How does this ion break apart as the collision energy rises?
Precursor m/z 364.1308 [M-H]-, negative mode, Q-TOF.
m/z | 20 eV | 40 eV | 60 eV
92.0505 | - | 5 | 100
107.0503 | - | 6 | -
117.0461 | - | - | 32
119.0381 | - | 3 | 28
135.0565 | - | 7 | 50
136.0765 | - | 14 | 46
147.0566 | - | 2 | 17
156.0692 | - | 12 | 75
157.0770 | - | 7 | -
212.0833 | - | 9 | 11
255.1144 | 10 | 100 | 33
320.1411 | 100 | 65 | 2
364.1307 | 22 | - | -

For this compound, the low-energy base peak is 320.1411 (C19H18N3O2-) and the high-energy base peak is 92.0505 (C6H6N-).
What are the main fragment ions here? 320.1411 C19H18N3O2-; 212.0833 C12H10N3O-; 156.0692 C10H8N2-; 136.0765 C8H10NO-; 119.0381 C7H5NO-; 92.0505 C6H6N-. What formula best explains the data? C20H19N3O4. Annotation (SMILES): Cc1c(C(=O)O)cnn1-c1ccc(C(=O)N2CCCC2c2ccco2)cc1.
